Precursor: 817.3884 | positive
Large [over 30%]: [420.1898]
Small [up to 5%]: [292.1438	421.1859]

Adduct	[2M+Na]+
Neutral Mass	397.2002
Formula	C22H27N3O4
Groups	amide, alcohol, benzene ring, pyrrolidine
Smiles	O=C(N1CC2CCCC2(c2nc(Cc3ccccc3)no2)C1)C1(O)CCOCC1
Instrument	Bruker timsTOF Pro 2
Collision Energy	stepped 20/40/60 eV
Ccs	272.9
